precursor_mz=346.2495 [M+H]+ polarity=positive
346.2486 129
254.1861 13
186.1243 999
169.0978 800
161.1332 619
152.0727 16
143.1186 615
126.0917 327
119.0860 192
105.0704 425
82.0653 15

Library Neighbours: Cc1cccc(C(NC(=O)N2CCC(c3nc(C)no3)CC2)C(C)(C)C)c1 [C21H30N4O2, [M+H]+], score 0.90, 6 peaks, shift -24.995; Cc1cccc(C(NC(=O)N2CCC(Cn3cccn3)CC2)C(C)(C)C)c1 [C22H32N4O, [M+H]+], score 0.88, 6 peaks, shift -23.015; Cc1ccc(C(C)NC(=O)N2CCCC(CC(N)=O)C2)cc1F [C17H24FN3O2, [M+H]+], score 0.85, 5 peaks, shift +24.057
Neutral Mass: 345.2416
Formula: C20H31N3O2
Fragments: 186.1243 C8H16N3O2+; 169.0978 C8H13N2O2+; 161.1332 C12H17+; 143.1186 C7H15N2O+; 105.0704 C8H9+
Name: 4-(carbamoylmethyl)-N-[2,2-dimethyl-1-(2-methylphenyl)propyl]piperidine-1-carboxamide
Smiles: Cc1ccccc1C(NC(=O)N1CCC(CC(N)=O)CC1)C(C)(C)C
Instrument: Bruker timsTOF Pro 2
Collision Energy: 20 eV
Ccs: 184.4
